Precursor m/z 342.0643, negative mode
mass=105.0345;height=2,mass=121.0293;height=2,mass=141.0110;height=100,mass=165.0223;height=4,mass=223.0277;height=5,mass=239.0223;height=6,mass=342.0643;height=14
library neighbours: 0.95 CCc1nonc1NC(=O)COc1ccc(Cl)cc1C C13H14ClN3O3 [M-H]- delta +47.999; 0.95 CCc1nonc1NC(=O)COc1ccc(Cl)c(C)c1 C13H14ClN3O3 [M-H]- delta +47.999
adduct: [M-H]-
candidate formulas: C17H14ClN3O3 (-2.3 ppm), C17H17Cl2F2N (+2.8 ppm), C10H20Cl2N5O2P (-4.6 ppm); 47 CHNOPSFCl formulas within 5 ppm
formula: C17H14ClN3O3
fragments: 141.0110 C7H6ClO-
groups: amide, benzene ring, aryl chloride
smiles: Cc1cc(Cl)ccc1OCC(=O)Nc1nonc1-c1ccccc1
name: 2-(4-chloro-2-methylphenoxy)-N-(4-phenyl-1,2,5-oxadiazol-3-yl)acetamide
instrument: Orbitrap ID-X, MSn scans merged into one pseudo-MS2
collision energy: merged NCE 20/30/40/60
